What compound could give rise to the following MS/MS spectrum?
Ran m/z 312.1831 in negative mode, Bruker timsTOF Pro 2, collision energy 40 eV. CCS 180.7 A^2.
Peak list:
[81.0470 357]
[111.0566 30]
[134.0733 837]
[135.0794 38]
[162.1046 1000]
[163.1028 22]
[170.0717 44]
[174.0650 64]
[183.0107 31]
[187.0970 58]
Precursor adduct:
[M-H]-
Which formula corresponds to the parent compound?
C17H23N5O
Proposed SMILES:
Cc1cc(NC2CCOC2c2ccnn2C)nc(C2CCC2)n1
